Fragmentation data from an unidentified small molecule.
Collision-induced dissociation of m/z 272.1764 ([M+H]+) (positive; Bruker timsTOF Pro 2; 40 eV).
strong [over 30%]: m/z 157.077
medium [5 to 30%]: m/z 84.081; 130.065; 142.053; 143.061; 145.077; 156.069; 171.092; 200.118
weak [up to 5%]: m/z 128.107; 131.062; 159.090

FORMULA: C16H21N3O
GROUPS: tertiary amine; benzene ring; morpholine
SMILES: Cc1nc2ccccc2nc1CN1CCOCC1(C)C
